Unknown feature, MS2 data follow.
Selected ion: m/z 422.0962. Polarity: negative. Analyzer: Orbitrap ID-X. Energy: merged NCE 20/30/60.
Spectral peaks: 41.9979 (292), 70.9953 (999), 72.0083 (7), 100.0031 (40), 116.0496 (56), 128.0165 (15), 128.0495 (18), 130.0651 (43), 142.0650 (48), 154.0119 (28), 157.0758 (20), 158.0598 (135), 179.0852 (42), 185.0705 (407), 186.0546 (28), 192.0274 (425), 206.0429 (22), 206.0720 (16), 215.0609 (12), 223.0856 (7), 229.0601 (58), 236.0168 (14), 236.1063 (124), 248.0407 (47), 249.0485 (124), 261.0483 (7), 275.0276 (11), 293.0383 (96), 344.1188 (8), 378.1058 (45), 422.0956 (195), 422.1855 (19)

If [M-H]- is correct, the neutral compound is 422.0962 + 1.0073 = 423.1035 Da.
Candidate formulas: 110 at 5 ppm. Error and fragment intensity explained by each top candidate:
C17H21N5O4S2 0.0 ppm, 98%
C15H15F2N9O2S -0.6 ppm, 95%
C15H23FN3O6PS +1.3 ppm, 98%
C20H17F4N3OS +1.5 ppm, 97%
C22H18FN3O3S -4.3 ppm, 97%
NOTE: C22H18FN3O3S and C17H21N5O4S2 tie on coverage -> reporting C22H18FN3O3S (-4.3 ppm, RDBE 15)
With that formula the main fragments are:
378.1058 C21H17FN3OS-, loss of carbon dioxide (CO2)
229.0601 C12H9N2O3-, loss of C10H8FNS
192.0274 C10H7FNS-, loss of C12H10N2O3
185.0705 C11H9N2O-, loss of C11H8FNO2S
130.0651 C9H8N-, loss of C13H9FN2O3S
116.0496 C8H6N-, loss of C14H11FN2O3S
100.0031 C3H2NO3-, loss of C19H15FN2S
41.9979 CNO-, loss of C21H17FN2O2S; cyanate
The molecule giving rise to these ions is Cc1nc(-c2ccc(F)cc2)sc1C(=O)NC(Cc1c[nH]c2ccccc12)C(=O)O (C22H18FN3O3S).
Class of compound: Organic acids and derivatives > Carboxylic acids and derivatives > Amino acids, peptides, and analogues
